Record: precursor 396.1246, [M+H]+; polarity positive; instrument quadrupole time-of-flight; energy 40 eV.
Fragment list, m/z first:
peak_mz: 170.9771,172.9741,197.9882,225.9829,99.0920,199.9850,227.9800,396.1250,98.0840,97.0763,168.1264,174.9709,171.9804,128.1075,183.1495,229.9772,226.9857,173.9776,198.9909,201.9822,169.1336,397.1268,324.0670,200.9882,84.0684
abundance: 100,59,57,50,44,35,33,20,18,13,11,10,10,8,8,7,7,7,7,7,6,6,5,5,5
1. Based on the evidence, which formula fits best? C19H23Cl2N3O2
2. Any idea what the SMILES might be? Clc1cc(Cl)cc(-c2nc(CN3CCN(CC4CCOC4)CC3)co2)c1
3. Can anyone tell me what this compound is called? 1-{[2-(3,5-dichlorophenyl)-1,3-oxazol-4-yl]methyl}-4-[(oxolan-3-yl)methyl]piperazine
